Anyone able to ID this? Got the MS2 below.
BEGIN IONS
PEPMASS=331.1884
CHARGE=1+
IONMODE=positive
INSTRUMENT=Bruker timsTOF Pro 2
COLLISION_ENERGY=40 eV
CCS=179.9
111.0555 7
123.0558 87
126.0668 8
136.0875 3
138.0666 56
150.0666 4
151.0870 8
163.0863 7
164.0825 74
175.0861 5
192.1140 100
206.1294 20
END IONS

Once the [M+H]+ adduct is accounted for, M = 331.1884 - 1.0073 = 330.1811 Da.
Formula: C16H22N6O2, +2.1 ppm, RDBE 9 (one of 37 candidates at 10 ppm).
Key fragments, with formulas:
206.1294 C11H16N3O+, loss of C5H7N3O
192.1140 C10H14N3O+, loss of C6H9N3O
164.0825 C8H10N3O+, loss of C8H13N3O
138.0666 C6H8N3O+, loss of C10H15N3O
123.0558 C6H7N2O+, loss of C10H16N4O
Structural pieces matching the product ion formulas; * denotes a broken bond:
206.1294 *CCCC(C*)NC(=O)c1cc(C)nn1C
192.1140 *C1CCCN(c2nccn(C)c2=O)C1
138.0666 *NC(=O)c1cc(C)nn1C
123.0558 *C(=O)c1cc(C)nn1C
The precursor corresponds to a C16H22N6O2 species with structure Cc1cc(C(=O)NC2CCCN(c3nccn(C)c3=O)C2)n(C)n1.
